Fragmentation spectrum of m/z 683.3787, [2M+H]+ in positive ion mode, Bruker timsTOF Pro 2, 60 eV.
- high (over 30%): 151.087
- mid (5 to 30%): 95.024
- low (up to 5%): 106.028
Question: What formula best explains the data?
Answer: C18H23N5O2
Question: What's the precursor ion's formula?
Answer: C36H47N10O4+
Question: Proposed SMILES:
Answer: CC(C)Cn1cc(C(=O)N2CCN(C(=O)c3cccnc3)CC2)cn1
